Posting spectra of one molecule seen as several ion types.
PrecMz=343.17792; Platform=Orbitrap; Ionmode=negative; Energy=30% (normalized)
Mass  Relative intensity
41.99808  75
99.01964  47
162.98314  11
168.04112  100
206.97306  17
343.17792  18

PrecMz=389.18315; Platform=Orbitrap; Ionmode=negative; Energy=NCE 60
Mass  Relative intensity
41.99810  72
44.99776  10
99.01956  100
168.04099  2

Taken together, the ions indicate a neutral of 344.1852 from 343.17792 as [M-H]-, 344.1849 from 389.18315 as [M+HCOO]-.
formula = C18H24N4O3
fragments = from the [M+HCOO]- precursor, 99.01956 C3H3N2O2-; 41.99810 CNO-
smiles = C(CN1C(=O)CNC1=O)NC(=O)N1CCC(Cc2ccccc2)CC1
name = 4-benzyl-N-[2-(2,5-dioxoimidazolidin-1-yl)ethyl]piperidine-1-carboxamide
